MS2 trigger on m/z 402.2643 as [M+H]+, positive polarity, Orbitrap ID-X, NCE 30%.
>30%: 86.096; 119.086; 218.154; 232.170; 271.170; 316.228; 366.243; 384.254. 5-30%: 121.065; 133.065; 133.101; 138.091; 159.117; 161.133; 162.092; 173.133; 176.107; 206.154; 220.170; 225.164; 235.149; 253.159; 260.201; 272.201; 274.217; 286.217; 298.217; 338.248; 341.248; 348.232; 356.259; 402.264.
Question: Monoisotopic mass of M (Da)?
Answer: 401.2566
Question: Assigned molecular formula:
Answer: C24H35NO4
Question: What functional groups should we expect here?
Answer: lactone, lactam, alcohol
Question: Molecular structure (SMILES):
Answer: CC1=CC2C=C(C)C(C)C3C(CC(C)C)NC(=O)C23OC(=O)C=CCC(O)CC1
